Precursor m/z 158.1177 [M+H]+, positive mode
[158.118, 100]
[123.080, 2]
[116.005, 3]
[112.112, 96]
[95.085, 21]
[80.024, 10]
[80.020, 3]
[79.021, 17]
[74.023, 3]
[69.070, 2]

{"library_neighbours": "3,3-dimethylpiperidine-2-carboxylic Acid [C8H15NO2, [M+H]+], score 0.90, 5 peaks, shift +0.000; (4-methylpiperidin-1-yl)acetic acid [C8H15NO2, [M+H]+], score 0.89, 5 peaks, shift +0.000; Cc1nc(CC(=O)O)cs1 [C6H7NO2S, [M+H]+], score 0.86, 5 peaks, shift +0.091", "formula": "C8H15NO2", "instrument": "Orbitrap ID-X", "collision_energy": "NCE 20%"}
